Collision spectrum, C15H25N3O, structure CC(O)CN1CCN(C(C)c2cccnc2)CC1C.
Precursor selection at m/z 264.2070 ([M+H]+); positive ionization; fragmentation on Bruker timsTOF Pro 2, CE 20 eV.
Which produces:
98.0847 [2] (C5H10N2+)
102.0919 [2] (C5H12NO+)
106.0656 [36] (C7H8N+)
108.0812 [49] (C7H10N+)
113.1079 [12] (C6H13N2+)
114.1153 [5] (C6H14N2+)
141.1391 [4] (C8H17N2+)
157.1339 [57] (C8H17N2O+)
159.1496 [50] (C8H19N2O+)
264.2074 [100] (C15H26N3O+)
